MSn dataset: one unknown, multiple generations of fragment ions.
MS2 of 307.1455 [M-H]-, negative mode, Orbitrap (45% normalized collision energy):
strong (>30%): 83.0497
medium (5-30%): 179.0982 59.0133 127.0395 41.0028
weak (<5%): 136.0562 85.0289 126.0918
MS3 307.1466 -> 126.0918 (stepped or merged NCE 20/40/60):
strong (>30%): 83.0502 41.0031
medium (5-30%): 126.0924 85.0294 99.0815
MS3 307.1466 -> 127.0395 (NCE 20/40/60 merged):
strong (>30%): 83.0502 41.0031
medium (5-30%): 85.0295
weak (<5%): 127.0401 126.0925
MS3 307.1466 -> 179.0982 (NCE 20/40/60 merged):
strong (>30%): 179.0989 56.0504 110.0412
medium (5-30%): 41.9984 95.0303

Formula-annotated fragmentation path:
C16H20FN2O3- -(C9H8FNO2)-> C7H12NO-
C16H20FN2O3- -(C10H13FN2)-> C6H7O3-
C16H20FN2O3- -(C6H8O3)-> C10H12FN2-
- Which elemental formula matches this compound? C16H21FN2O3
- SMILES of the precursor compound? CC(CC(=O)O)CC(=O)N1CCN(c2ccc(F)cc2)CC1
- Proper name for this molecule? 5-[4-(4-fluorophenyl)piperazin-1-yl]-3-methyl-5-oxopentanoic acid
